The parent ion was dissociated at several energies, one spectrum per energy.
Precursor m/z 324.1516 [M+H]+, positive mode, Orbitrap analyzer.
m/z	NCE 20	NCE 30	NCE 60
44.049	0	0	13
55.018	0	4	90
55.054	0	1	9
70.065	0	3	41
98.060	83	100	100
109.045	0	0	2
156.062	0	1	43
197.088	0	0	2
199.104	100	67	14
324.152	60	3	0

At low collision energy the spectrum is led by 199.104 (C10H13F2N2+); at high energy, 98.060 (C5H8NO+) takes over.
Q: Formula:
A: C16H19F2N3O2
Q: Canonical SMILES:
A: O=C1CCCC(C(=O)N2CCN(c3cccc(F)c3F)CC2)N1
